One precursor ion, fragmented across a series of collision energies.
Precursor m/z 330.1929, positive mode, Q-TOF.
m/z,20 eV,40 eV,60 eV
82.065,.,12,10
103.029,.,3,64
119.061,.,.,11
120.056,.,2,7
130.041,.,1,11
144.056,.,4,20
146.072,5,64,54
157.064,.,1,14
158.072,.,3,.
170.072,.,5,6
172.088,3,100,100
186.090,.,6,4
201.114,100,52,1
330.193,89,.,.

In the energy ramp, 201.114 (C11H13N4+) starts as the base peak and 172.088 (C10H10N3+) ends as it.
Give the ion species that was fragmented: [M+H]+
Formula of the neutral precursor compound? C17H23N5O2
What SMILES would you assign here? N#Cc1ccnc(N2CCN(CCC(=O)N3CCOCC3)CC2)c1
